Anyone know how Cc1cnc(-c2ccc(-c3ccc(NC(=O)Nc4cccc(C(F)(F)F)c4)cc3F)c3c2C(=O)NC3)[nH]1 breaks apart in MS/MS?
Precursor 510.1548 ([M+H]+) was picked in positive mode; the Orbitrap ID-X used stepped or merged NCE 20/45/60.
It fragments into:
#Ion m/z	Abund
56.049	3
294.068	3
301.109	4
306.105	3
323.131	22
349.110	100
510.155	32
